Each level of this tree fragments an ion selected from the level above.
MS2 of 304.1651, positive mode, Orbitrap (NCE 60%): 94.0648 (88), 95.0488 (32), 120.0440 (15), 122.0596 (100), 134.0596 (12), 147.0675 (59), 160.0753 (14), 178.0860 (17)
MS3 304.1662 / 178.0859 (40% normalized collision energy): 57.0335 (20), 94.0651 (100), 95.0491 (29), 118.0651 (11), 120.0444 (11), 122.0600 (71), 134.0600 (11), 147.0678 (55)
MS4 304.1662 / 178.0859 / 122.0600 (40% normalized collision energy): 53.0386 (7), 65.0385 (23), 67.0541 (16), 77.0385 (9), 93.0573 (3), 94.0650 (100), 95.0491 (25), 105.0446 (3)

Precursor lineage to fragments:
C16H22N3O3+, minus C6H10N2O gives C10H12NO2+, minus C3H4O gives C7H8NO+
Which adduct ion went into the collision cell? [M+H]+. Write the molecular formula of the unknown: C16H21N3O3. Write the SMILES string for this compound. CC(C)Cc1noc(CN2CC(CO)Oc3ccccc32)n1.
